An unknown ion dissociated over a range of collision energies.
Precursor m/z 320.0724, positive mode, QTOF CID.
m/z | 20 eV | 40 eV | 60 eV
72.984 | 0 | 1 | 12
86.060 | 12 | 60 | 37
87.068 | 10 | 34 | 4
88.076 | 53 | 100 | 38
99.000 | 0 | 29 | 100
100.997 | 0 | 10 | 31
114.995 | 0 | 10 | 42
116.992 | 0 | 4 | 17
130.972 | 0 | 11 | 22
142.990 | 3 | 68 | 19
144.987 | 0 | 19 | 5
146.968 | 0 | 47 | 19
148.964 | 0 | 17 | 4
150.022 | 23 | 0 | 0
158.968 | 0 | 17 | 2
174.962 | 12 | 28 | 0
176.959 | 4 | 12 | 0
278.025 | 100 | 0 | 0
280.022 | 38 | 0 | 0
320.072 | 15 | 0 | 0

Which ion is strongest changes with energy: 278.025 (C10H13ClNO4S+) at the low end, 99.000 (C5H4Cl+) at the high end.
ADDUCT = [M+H]+
FORMULA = C13H18ClNO4S
SMILES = CCCOc1ccc(Cl)cc1S(=O)(=O)N1CCOCC1
NAME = 4-(5-chloro-2-propoxybenzenesulfonyl)morpholine
